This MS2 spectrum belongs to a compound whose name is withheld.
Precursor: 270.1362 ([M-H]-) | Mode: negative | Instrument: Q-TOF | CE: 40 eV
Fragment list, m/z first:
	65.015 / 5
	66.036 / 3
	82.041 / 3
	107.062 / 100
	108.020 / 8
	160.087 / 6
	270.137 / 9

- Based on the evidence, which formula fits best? C14H17N5O
- Functional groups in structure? amide, pyrazole
- Assigned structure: O=C(Nc1ccnn1CC1CC1)c1cc(C2CC2)[nH]n1
- Structure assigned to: 5-cyclopropyl-N-[1-(cyclopropylmethyl)-1H-pyrazol-5-yl]-1H-pyrazole-3-carboxamide
